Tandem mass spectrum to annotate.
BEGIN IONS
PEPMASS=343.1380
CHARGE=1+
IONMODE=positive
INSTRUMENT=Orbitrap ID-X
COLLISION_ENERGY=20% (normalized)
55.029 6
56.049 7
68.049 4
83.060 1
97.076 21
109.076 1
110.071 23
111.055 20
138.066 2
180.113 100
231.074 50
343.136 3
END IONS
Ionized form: [M+H]+
Based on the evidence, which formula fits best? C15H17F3N4O2
Groups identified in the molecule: tertiary amine; pyridine; trifluoromethyl
Q: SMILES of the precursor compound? CC(C)c1noc(CN2CC(Oc3ccnc(C(F)(F)F)c3)C2)n1
